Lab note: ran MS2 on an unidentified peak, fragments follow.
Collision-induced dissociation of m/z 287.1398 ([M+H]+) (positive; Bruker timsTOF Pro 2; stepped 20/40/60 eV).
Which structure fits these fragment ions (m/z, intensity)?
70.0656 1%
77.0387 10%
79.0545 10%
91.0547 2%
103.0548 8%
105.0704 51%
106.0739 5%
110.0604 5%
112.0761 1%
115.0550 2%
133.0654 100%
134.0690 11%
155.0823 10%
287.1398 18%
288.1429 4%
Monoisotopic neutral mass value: 286.1317
Deduce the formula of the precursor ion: C16H19N2O3+
Fragment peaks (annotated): 133.0654 C9H9O+, 105.0704 C8H9+, 77.0387 C6H5+
Peak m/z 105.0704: C8H9+
What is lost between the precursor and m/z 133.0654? C7H10N2O2
Diagnostic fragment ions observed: 77.0387 = phenyl
Composition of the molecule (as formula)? C16H18N2O3
Note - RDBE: 9
What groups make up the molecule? amide; benzene ring
Structural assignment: Cc1noc(C)c1CC(=O)NC1CCOc2ccccc21
